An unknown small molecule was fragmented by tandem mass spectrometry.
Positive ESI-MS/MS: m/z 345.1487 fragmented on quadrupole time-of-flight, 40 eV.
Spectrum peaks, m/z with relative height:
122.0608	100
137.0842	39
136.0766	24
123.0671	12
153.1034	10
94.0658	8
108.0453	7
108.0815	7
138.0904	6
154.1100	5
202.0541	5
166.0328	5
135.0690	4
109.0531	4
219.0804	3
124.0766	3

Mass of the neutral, [M+H]+ basis: 345.1487 - 1.0073 = 344.1414 Da
70 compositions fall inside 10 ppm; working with C15H24N2O5S (+2.4 ppm; RDBE 5).
The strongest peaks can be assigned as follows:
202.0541 C8H12NO3S+, loss of C7H13NO2
154.1100 C8H14N2O+, loss of C7H11O4S
153.1034 C8H13N2O+, loss of C7H12O4S
137.0842 C8H11NO+, loss of C7H14NO4S
136.0766 C8H10NO+, loss of C7H15NO4S
122.0608 C7H8NO+, loss of C8H17NO4S
108.0815 C7H10N+, loss of C8H15NO5S
108.0453 C6H6NO+, loss of C9H19NO4S
94.0658 C6H8N+, loss of C9H17NO5S
Proposed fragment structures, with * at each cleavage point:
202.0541 *CC1(C*)C(C(=O)NC)CCS1(=O)=O
The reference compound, O=S1(=O)CCC(C(=O)NC)C12CN(C(=O)C1(O)CC(C)(C)C1)C2, has the formula C15H24N2O5S.
